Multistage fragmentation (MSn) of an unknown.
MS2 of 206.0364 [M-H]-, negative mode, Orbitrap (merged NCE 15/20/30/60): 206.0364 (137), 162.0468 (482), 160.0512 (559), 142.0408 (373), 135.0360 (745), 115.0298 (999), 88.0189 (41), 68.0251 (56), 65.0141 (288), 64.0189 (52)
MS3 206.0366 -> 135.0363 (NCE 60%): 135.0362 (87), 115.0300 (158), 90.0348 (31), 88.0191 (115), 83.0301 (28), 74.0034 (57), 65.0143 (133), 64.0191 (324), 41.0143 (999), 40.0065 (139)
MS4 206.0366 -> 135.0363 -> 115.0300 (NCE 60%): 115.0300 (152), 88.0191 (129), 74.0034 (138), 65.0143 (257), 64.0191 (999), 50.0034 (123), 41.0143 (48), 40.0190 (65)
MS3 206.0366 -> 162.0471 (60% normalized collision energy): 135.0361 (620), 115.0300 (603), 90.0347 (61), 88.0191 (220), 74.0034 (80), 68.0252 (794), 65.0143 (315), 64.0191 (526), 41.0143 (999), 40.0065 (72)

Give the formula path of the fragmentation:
C9H5FN3O2- -(CO2)-> C8H5FN3-
{"formula": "C9H6FN3O2", "smiles": "c1ncn(-c2ccc(C(=O)O)cc2F)n1"}
